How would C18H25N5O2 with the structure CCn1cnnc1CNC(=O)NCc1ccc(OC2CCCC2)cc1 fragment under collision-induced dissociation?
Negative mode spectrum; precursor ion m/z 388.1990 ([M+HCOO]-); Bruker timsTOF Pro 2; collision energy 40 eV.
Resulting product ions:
97.0527 999
106.0409 39
123.0281 61
216.1005 59
216.1048 51
245.1287 65
342.1938 27
